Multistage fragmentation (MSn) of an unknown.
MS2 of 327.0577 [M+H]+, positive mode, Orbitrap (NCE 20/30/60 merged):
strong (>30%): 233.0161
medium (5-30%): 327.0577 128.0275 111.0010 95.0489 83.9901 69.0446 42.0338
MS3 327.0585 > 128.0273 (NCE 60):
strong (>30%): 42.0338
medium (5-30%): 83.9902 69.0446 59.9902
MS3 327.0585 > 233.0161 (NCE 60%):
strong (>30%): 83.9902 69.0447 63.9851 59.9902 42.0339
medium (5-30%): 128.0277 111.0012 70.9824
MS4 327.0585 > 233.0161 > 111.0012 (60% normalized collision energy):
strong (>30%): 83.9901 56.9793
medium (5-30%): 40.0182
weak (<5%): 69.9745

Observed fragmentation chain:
C12H15N4O3S2+ -(C6H6O)-> C6H9N4O2S2+
FORMULA	C12H14N4O3S2
SMILES	Cc1ccc(CNS(=O)(=O)c2c(C)nc3sc(C)nn23)o1
NAME	2,6-DIMETHYL-N-[(5-METHYLFURAN-2-YL)METHYL]IMIDAZO[2,1-B][1,3,4]THIADIAZOLE-5-SULFONAMIDE
